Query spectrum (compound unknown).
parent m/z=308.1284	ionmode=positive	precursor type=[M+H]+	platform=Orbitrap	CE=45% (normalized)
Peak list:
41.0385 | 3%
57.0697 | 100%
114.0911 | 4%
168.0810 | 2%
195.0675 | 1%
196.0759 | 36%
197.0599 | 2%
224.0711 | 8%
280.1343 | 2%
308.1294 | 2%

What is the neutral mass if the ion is [M+H]+? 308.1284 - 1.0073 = 307.1211 Da.
Only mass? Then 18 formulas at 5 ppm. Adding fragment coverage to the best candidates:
C11H19ClFN5O2 0.0 ppm, 99%
C10H19FN5O3P +0.6 ppm, 99%
C19H17NO3 +0.9 ppm, 100%
C11H21N3O5S +3.0 ppm, 99%
m/z 280.1343 -> C18H18NO2+ (from C19H17NO3); no match within C11H21N3O5S.
On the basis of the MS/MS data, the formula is C19H17NO3 (+0.9 ppm; 12 rings and double bonds).
Major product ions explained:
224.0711 C14H10NO2+, loss of C5H8O
196.0759 C13H10NO+, loss of C6H8O2
57.0697 C4H9+, loss of C15H9NO3; butyl cation
Structural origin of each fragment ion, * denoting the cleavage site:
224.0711 *Nc1ccc2c(c1)C(=O)C(=O)c1ccccc1-2
57.0697 *C(C)(C)C
Identify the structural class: Benzenoids > Phenanthrenes and derivatives > Phenanthraquinones
Best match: Propanamide, N-(9,10-dihydro-9,10-dioxo-2-phenanthrenyl)-2,2-dimethyl- (C19H17NO3), SMILES CC(C)(C)C(=O)Nc1ccc2c(c1)C(=O)C(=O)c1ccccc1-2
